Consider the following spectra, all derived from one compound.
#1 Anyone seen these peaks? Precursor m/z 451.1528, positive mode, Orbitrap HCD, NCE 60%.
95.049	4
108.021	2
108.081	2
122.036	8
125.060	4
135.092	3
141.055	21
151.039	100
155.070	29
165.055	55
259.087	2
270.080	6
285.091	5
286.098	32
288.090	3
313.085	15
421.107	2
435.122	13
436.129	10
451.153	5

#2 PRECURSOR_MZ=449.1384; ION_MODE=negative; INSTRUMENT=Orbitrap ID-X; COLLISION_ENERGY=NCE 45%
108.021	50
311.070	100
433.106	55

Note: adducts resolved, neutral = 450.1455 from 451.1528 as [M+H]+; 450.1457 from 449.1384 as [M-H]-.
FORMULA	C24H23ClN4O3
FRAGMENTS	from the [M+H]+ precursor, 436.129 C23H21ClN4O3+; 435.122 C23H20ClN4O3+; 313.085 C16H14ClN4O+; 165.055 C9H9O3+; 151.039 C8H7O3+
SMILES	COc1cc(OC)cc(C(=O)Nc2ccc(Cl)c(-c3nc4ccc(N(C)C)cc4[nH]3)c2)c1
NAME	HhAntag
